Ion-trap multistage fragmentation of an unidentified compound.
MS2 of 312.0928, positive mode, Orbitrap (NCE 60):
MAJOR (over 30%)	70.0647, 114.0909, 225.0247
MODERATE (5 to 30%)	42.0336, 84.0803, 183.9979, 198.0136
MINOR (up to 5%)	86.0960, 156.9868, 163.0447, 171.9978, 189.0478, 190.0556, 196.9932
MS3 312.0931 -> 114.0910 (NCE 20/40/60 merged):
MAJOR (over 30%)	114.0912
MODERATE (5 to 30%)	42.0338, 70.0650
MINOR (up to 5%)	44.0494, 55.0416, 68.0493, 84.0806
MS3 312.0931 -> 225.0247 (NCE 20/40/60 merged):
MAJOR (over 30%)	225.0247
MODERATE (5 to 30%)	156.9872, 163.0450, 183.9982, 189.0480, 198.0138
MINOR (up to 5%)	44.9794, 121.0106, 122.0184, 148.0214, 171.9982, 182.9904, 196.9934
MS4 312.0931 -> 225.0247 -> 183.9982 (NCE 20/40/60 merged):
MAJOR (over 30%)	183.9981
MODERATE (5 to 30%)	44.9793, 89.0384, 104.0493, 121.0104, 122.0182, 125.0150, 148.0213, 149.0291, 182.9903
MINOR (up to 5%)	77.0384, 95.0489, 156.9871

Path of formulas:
C14H19ClN3OS+ -(C8H7ClN2S)-> C6H12NO+
C14H19ClN3OS+ -(C4H9NO)-> C10H10ClN2S+ -(C2H3N)-> C8H7ClNS+
adduct: [M+H]+
formula: C14H18ClN3OS
smiles: c1(Cl)cc(C)c2nc(NCCN3CCOCC3)sc2c1
name: 6-chloro-4-methyl-N-(2-morpholinoethyl)benzo[d]thiazol-2-amine
